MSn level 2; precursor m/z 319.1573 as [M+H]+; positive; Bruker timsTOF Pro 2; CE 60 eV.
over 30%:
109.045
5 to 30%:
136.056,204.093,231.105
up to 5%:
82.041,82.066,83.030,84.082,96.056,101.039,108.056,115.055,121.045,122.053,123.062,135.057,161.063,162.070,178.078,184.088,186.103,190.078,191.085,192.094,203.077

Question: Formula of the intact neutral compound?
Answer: C16H19FN4O2
Question: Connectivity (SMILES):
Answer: CCC(C(=O)O)N1CCn2c(Cc3ccccc3F)nnc2C1
